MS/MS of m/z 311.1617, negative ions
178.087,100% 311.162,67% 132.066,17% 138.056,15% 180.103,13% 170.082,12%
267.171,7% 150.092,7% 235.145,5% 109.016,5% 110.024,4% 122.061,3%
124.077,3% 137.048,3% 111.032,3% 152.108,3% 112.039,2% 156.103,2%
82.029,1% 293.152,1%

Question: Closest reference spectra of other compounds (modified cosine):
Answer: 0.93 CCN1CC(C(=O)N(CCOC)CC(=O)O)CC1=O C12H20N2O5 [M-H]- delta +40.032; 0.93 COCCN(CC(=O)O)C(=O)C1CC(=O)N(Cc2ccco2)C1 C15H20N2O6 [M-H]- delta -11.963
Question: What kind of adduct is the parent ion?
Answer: [M-H]-
Question: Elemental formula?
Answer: C15H24N2O5
Question: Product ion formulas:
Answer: 180.103 C10H14NO2-, 178.087 C10H12NO2-, 170.082 C8H12NO3-, 138.056 C7H8NO2-, 132.066 C5H10NO3-
Question: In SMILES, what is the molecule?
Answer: C1(=O)CC(C(=O)N(CCOC)CC(=O)O)CN1C1CCCC1
Question: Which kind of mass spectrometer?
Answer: Bruker timsTOF Pro 2
Question: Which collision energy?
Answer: 20/40/60 eV combined
Question: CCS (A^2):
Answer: 179.5
